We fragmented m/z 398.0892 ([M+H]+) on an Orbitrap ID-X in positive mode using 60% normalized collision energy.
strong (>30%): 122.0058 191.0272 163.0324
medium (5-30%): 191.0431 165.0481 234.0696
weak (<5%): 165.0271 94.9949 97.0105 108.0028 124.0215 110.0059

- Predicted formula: C16H14F3N5O2S
- Functional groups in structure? amide; thiophene; pyrazole; trifluoromethyl
- Which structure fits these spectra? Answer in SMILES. Cn1nc(-c2cccs2)cc1C(=O)NCCn1nc(C(F)(F)F)ccc1=O
